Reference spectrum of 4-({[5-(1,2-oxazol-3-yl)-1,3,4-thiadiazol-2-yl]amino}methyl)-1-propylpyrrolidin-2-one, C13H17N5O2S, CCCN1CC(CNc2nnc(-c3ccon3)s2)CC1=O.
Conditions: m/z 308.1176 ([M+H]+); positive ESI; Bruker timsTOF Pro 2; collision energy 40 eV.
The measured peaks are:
Large (>30%) | 199.0912; 126.0922 [C7H12NO+]; 140.1079 [C8H14NO+]; 249.0450 [C10H9N4O2S+]; 98.0610 [C5H8NO+]; 181.0187 [C6H5N4OS+]; 221.0508 [C9H9N4OS+]; 194.9977
Medium (5-30%) | 205.0185 [C8H5N4OS+]; 110.0357; 84.0455 [C4H6NO+]; 169.0187 [C5H5N4OS+]; 157.0437; 114.0382; 151.9920 [C5H2N3OS+]; 96.0456 [C5H6NO+]
Ion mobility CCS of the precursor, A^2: 170.5
